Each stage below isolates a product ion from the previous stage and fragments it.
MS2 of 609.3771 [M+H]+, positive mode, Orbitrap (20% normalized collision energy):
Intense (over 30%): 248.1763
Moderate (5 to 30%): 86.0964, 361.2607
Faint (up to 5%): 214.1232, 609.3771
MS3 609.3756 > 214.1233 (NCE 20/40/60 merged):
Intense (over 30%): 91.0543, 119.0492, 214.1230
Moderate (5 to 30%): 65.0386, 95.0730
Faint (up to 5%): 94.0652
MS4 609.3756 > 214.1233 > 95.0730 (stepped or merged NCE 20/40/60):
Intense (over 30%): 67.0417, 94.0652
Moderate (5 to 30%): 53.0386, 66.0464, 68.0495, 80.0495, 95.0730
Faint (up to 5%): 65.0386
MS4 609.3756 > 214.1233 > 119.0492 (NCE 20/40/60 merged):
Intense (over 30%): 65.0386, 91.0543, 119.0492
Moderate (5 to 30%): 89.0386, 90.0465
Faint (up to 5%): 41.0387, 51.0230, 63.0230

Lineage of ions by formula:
C33H49N6O5+ -(C19H33N5O4)-> C14H16NO+ -(C8H7O)-> C6H9N+
C33H49N6O5+ -(C19H33N5O4)-> C14H16NO+ -(C6H9N)-> C8H7O+
1. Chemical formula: C33H48N6O5
2. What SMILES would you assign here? CCC(C)C(NC(=O)C(CC1CCCCC1)NC(=O)c1ccno1)C(=O)NCc1cccc(C(=O)N2CCC(CN)CC2)c1
